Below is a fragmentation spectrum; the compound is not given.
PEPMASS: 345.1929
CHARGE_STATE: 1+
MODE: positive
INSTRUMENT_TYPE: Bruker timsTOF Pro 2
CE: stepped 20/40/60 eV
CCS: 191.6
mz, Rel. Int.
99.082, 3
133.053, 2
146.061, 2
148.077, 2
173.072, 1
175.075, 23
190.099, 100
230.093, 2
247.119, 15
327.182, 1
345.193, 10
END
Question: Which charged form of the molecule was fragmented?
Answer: [M+H]+
Question: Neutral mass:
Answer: 344.1848
Question: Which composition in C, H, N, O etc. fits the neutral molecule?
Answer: C18H24N4O3
Question: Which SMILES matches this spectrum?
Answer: CC(C)(C)CC(=O)NCC(=O)Nc1cc(-c2ccccc2OC)n[nH]1
